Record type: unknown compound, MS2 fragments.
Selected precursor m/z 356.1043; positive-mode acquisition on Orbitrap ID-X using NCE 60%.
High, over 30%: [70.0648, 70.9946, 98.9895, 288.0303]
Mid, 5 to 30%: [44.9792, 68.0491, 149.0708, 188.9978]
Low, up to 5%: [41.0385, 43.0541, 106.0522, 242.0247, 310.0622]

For [M+H]+ the neutral molecule weighs 356.1043 - 1.0073 = 355.0970.
Accurate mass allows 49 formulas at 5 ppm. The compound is C16H16F3N3OS (+1.1 ppm, 9 rings plus double bonds).
Main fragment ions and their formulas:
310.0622 C14H11F3N3S+, loss of C2H6O
288.0303 C15H8F2NOS+, loss of CH9FN2
242.0247 C11H7F3NS+, loss of C5H10N2O
70.0648 C4H8N+, loss of C12H9F3N2OS; pyrrolinium (proline/pyrrolidine immonium)
68.0491 C4H6N+, loss of C12H11F3N2OS
Fragment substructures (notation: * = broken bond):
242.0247 *c1nc(-c2ccc(C(F)(F)F)cc2)sc1C
68.0491 *C1CCN(*)C1
Final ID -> C(F)(F)(F)c1ccc(-c2nc(C(=O)N3CCC(N)C3)c(C)s2)cc1 | C16H16F3N3OS
